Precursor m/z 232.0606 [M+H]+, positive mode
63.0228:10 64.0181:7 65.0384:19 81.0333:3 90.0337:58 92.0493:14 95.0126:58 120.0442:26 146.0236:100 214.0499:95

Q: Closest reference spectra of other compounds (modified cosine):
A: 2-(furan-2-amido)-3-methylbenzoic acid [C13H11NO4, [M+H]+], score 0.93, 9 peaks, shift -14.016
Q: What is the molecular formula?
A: C12H9NO4
Q: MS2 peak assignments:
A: 214.0499 C12H8NO3+; 146.0236 C8H4NO2+; 120.0442 C7H6NO+; 95.0126 C5H3O2+; 90.0337 C6H4N+
Q: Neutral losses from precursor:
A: H2O (water) to 214.0499
Q: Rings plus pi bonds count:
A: 9
Q: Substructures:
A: carboxylic acid, amide, benzene ring, furan
Q: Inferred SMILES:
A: O=C(Nc1ccccc1C(=O)O)c1ccco1
Q: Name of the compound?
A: 2-(furan-2-amido)benzoic acid
Q: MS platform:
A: Orbitrap ID-X, MSn scans merged into one pseudo-MS2
Q: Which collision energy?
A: stepped or merged NCE 15/20/40/60
